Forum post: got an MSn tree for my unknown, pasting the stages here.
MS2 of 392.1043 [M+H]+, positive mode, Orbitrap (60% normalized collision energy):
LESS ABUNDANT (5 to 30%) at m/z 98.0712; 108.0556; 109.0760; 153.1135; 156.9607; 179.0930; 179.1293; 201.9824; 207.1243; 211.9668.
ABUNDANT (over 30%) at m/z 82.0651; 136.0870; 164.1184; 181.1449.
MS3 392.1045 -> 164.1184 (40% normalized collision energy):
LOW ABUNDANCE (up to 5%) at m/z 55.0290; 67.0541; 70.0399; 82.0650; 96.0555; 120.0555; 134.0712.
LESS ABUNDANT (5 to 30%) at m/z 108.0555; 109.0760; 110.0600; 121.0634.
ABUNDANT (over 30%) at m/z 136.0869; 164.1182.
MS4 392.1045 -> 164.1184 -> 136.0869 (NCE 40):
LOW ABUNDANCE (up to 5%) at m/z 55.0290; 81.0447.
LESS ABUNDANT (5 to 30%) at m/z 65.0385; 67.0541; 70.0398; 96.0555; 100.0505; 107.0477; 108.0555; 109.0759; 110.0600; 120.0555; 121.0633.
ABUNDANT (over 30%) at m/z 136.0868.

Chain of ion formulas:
C18H20Cl2N5O+ -(C9H6Cl2N2O)-> C9H14N3+ -(C2H4)-> C7H10N3+
Candidate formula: C18H19Cl2N5O. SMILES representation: CCn1cnnc1C1CCN(C(=O)c2cc3c(Cl)c(Cl)ccc3[nH]2)CC1.
